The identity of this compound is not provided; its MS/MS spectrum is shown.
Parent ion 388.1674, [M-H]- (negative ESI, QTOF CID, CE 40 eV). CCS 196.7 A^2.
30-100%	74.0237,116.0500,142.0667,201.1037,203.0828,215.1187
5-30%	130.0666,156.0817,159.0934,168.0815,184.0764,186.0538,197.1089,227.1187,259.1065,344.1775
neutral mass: 389.1739
precursor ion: C23H22N3O3-
fragments: 215.1187 C13H15N2O-; 203.0828 C11H11N2O2-; 201.1037 C12H13N2O-; 116.0500 C8H6N-; 74.0237 C2H4NO2-
diagnostic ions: 74.0237 = glycinate
formula: C23H23N3O3
rdbe: 14
class: Organic acids and derivatives > Carboxylic acids and derivatives
groups: carboxylic acid; amide; benzene ring; indole
smiles: O=C(CCCc1c[nH]c2ccccc12)NC(Cc1c[nH]c2ccccc12)C(=O)O
